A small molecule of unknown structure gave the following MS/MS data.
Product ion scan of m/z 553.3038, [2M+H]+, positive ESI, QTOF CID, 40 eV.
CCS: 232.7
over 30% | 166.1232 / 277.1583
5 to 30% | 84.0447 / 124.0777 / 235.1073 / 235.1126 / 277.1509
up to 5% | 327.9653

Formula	C15H20N2O3
Smiles	Cc1cc(NC(=O)C2CCC(=O)N2)ccc1OC(C)C
